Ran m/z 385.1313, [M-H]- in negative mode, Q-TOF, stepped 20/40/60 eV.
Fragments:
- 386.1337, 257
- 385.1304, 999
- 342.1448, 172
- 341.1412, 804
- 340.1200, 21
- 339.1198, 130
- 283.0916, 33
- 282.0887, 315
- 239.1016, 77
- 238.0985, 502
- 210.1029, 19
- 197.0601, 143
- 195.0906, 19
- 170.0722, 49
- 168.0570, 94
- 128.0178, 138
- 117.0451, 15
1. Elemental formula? C22H18N4O3
2. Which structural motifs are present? carboxylic acid; benzene ring; pyrimidine
3. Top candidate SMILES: O=C(O)C1CCC(c2nc3ccccc3c3nc(=O)c(-c4ccccc4)nn23)C1
